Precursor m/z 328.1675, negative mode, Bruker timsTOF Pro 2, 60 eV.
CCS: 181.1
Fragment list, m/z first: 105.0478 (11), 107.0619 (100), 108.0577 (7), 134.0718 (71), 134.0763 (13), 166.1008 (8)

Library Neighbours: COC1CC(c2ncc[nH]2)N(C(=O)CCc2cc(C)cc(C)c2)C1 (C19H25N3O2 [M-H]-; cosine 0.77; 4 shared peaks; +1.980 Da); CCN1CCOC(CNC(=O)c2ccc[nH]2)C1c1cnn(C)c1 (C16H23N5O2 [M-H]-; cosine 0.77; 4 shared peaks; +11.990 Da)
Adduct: [M-H]-
Candidate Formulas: C18H23N3O3 (+2.5 ppm), C9H28N7O2PS (-4.6 ppm), C18H23F4N (-5.7 ppm), C23H23NO (-9.7 ppm); 36 CHNOPSFCl formulas within 10 ppm
Formula: C18H23N3O3
Fragments: 166.1008 C8H12N3O-, 134.0763 C9H10O-, 108.0577 C5H6N3-, 107.0619 C6H7N2-, 105.0478 C6H5N2-
Groups: amide; methoxy; benzene ring; pyrrolidine; imidazole
Smiles: COCc1cccc(CC(=O)N2CC(OC)CC2c2ncc[nH]2)c1
